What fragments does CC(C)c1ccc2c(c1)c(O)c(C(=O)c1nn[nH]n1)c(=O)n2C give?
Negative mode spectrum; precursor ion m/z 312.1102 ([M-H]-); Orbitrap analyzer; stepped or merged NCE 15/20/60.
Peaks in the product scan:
tall [30-100%] | 241.073	256.097
medium [5-30%] | 225.042	226.050 [C13H8NO3-]	284.103	312.109 [C15H14N5O3-]
short [0-5%] | 184.076 [C12H10NO-]	185.084	240.066
